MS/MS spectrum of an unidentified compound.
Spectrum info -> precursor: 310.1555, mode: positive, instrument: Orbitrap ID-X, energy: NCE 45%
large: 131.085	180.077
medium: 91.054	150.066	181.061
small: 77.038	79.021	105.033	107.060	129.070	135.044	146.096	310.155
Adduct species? [M+H]+
Based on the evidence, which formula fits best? C18H19N3O2
Structure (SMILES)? O=C(NC1CCCc2ccccc21)c1cc2c(nn1)CCOC2
Identify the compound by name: N-(1,2,3,4-tetrahydronaphthalen-1-yl)-5H,7H,8H-pyrano[4,3-c]pyridazine-3-carboxamide
